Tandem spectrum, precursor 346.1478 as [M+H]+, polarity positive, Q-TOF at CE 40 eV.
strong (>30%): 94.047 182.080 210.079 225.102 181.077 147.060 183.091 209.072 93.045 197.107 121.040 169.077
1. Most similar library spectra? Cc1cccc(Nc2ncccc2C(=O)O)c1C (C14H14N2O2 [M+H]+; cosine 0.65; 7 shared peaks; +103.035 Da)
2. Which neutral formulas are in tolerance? C17H17F2N5O (+1.2 ppm), C11H27N3O5S2 (+3.8 ppm), C14H24ClN5OS (+4.4 ppm), C18H26Cl2FN (-6.1 ppm), C14H27ClF2NO2P (-8.9 ppm); 59 CHNOPSFCl formulas within 10 ppm
3. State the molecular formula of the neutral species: C17H17F2N5O
4. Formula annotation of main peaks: 182.080 C10H10F2N+; 147.060 C10H8F+; 94.047 C3H6F2N+
5. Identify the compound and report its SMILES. CN(C(=O)c1ccn2nnnc2c1)C(CCc1ccccc1)C(F)F
